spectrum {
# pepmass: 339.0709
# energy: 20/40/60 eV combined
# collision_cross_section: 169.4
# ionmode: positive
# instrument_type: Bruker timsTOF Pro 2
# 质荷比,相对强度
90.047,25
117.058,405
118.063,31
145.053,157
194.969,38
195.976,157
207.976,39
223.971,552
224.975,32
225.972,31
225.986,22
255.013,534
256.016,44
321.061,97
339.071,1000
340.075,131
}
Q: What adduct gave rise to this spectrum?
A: [M+H]+
Q: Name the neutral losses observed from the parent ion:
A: H2O (water) to 321.061
Q: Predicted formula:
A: C15H19BrN2O2
Q: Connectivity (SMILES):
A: CN(CC1(CO)CC1)C(=O)c1cc(Br)cnc1C1CC1
Q: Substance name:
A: 5-bromo-2-cyclopropyl-N-{[1-(hydroxymethyl)cyclopropyl]methyl}-N-methylpyridine-3-carboxamide
